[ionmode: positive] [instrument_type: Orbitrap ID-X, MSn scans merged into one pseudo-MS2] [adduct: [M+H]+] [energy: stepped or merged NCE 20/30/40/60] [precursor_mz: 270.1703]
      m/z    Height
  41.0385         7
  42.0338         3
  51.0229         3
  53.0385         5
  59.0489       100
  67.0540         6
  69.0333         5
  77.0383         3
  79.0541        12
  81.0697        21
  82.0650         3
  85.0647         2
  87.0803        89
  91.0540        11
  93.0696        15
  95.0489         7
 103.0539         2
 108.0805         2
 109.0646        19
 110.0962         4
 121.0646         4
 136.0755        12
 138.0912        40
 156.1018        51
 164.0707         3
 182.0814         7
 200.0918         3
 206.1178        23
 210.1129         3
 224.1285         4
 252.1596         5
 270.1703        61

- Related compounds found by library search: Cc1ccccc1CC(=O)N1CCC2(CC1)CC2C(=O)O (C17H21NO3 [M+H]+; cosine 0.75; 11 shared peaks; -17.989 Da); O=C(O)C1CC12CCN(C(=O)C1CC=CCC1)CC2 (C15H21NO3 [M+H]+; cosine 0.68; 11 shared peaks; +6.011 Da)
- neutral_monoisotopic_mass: 269.1627
- Neutral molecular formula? C14H23NO4
- Canonical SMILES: N1(C(=O)C(CC)OCC)CCC2(CC1)CC2C(=O)O
